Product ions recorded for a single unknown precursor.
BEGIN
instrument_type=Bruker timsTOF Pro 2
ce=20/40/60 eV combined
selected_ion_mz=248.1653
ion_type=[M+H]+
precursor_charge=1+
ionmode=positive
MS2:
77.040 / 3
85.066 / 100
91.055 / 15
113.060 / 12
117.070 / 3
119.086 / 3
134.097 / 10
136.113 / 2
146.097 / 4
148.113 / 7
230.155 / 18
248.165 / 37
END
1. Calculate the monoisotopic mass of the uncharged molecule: 247.1572
2. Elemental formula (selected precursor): C15H22NO2+
3. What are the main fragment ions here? 230.155 C15H20NO+; 91.055 C7H7+; 85.066 C5H9O+
4. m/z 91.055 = C7H7+
5. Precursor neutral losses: H2O (water) to 230.155
6. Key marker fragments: 91.055 = benzyl/tropylium, 77.040 = phenyl
7. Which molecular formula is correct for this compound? C15H21NO2
8. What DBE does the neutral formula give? 6
9. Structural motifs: amide, benzene ring
10. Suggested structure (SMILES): CCc1cc(NC(=O)C2(C)CCOC2)ccc1C
